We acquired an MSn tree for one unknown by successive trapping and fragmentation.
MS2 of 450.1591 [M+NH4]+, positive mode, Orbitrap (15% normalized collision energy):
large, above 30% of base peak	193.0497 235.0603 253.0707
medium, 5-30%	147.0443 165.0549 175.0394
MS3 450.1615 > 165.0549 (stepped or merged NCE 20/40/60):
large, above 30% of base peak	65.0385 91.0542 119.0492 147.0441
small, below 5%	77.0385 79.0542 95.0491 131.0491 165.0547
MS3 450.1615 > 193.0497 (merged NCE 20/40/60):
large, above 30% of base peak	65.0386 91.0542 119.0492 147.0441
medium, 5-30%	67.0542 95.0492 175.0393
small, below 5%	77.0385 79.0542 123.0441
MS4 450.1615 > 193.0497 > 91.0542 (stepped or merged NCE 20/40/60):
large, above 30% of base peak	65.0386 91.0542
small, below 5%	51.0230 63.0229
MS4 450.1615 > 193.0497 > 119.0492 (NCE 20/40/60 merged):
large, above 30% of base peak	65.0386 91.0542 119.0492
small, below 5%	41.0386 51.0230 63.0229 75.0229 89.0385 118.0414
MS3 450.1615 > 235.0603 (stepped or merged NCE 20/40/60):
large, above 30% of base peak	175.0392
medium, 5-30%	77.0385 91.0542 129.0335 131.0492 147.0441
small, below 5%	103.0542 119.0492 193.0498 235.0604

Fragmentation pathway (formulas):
C18H28NO12+ -(C9H19NO9)-> C9H9O3+
C18H28NO12+ -(C8H19NO8)-> C10H9O4+ -(C3H2O4)-> C7H7+
C18H28NO12+ -(C8H19NO8)-> C10H9O4+ -(C2H2O3)-> C8H7O+
C18H28NO12+ -(C6H17NO7)-> C12H11O5+
- Based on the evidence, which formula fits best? C18H24O12
- Which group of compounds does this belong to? Lipids and lipid-like molecules > Prenol lipids > Terpene glycosides
- Molecular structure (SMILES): C(=O)(O)C1=COC(OC2OC(CO)C(O)C(O)C2O)C2C(COC(C)=O)=CC(O)C12
- Compound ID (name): Asperulosidic acid
